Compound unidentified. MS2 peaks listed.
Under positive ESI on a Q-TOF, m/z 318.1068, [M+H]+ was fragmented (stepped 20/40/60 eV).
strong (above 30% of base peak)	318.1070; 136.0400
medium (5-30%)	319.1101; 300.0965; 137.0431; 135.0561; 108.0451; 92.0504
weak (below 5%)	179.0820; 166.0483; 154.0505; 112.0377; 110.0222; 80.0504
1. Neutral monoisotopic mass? 317.0987
2. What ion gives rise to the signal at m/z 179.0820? C9H11N2O2+
3. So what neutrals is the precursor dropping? H2O (water) to 300.0965
4. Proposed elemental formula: C13H14F3N3O3
5. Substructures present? amide, lactam, phenol, pyridine, trifluoromethyl
6. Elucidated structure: c1(C)cncc(C(=O)NC2CCN(CC(F)(F)F)C2=O)c1O
7. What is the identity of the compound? 4-hydroxy-5-methyl-N-[2-oxo-1-(2,2,2-trifluoroethyl)pyrrolidin-3-yl]pyridine-3-carboxamide
